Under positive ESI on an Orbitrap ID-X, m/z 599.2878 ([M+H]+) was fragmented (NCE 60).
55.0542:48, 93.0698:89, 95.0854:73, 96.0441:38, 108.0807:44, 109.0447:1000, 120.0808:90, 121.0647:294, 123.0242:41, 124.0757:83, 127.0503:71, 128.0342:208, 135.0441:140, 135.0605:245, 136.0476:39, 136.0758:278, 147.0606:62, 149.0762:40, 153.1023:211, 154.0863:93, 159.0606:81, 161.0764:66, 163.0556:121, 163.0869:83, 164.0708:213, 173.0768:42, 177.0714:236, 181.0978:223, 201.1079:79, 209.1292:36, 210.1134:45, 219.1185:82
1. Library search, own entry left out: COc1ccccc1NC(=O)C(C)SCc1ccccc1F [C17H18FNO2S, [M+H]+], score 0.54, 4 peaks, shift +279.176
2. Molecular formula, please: C31H39FN4O7
3. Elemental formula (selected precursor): C31H40FN4O7+
4. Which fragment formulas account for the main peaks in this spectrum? 136.0758 C8H10NO+; 121.0647 C8H9O+; 109.0447 C7H6F+
5. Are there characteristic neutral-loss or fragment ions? 109.0447 = fluorobenzyl
6. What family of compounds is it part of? Organic acids and derivatives > Carboxylic acids and derivatives > Carboxylic acid derivatives
7. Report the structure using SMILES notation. CCOC(=O)C=CC(CC1CCNC1=O)NC(=O)C(CC(=O)C(NC(=O)c1cc(C)on1)C(C)C)Cc1ccc(F)cc1
8. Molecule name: Rupintrivir
